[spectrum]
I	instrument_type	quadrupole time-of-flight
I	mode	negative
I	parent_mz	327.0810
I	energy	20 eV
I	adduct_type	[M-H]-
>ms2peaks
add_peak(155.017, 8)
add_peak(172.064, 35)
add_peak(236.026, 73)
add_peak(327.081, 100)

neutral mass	328.0882
precursor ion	C17H15N2O3S-
fragments	236.026 C10H8N2O3S-; 172.064 C10H8N2O-; 155.017 C7H7O2S-
formula	C17H16N2O3S
rdbe	11
groups	benzene ring
smiles	Cc1ccc(-c2noc(CS(=O)(=O)Cc3ccccc3)n2)cc1
